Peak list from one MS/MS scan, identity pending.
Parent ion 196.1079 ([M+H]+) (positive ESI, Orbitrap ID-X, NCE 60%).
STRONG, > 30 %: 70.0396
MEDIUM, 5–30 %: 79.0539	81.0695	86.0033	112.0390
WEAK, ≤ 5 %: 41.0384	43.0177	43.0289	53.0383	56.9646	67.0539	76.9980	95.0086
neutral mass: 195.1008
precursor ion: C9H14N3O2+
fragments: 81.0695 C6H9+, 79.0539 C6H7+, 70.0396 C2H4N3+
formula: C9H13N3O2
rdbe: 5
groups: carboxylic acid
smiles: O=C(O)C1CCCCC1n1cncn1
